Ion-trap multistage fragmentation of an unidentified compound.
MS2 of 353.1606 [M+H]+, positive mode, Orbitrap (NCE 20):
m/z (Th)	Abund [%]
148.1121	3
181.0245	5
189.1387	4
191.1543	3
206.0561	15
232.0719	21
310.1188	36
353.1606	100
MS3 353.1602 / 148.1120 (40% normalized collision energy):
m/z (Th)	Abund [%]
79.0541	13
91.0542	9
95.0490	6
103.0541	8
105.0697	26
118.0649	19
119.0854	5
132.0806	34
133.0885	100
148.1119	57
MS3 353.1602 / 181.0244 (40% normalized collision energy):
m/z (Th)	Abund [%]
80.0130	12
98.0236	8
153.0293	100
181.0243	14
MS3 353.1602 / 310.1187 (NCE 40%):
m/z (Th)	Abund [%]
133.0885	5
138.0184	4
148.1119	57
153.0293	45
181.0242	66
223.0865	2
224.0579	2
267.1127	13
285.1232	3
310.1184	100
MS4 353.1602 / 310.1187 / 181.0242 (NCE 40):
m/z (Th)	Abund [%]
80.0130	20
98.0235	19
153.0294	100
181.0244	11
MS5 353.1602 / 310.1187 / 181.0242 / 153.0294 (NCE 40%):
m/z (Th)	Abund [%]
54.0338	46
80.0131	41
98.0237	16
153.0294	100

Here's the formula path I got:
C19H21N4O3+, minus C9H7N3O3 gives C10H14N+
C19H21N4O3+, minus C2H5N gives C17H16N3O3+
Question: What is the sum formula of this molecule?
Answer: C19H20N4O3
Question: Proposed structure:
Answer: c1ccc(N2CCN(C(=O)c3ccc4oc(=O)[nH]c4n3)CC2)c(C)c1C
